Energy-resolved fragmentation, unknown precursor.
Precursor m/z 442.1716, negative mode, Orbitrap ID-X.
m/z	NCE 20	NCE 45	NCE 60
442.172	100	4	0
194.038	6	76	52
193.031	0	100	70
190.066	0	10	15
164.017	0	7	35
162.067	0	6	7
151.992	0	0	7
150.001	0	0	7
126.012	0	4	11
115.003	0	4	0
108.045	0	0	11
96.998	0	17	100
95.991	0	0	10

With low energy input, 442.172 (C22H25FN5O2S-) is the prominent product ion; with high energy input, 96.998 (C4H3NS-) is.
ADDUCT	[M-H]-
FRAGMENTS	194.038 C8H8N3OS-; 96.998 C4H3NS-; 95.991 C4H2NS-
FORMULA	C22H26FN5O2S
SMILES	O=C(Nc1ccc(SCCCC(=O)N2CCN(c3ccccc3F)CC2)nn1)C1CC1
